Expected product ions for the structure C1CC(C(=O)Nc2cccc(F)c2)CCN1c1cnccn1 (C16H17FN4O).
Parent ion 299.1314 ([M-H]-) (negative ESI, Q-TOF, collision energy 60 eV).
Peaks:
S (> 30 %): 90.0349, 110.0410
M (5–30 %): 94.0401
Collision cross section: 184.2
